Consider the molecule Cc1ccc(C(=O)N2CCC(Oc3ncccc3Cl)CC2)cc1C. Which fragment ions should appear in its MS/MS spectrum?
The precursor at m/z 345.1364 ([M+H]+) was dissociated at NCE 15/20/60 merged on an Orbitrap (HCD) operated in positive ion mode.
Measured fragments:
133.0645 100
216.1382 81
105.0695 8
345.1360 6
123.0800 5
67.0538 3
130.0051 3
